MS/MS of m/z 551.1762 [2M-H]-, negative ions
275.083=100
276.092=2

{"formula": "C14H13FN2O3", "instrument": "Bruker timsTOF Pro 2", "collision_energy": "20 eV", "ccs": "218.9"}
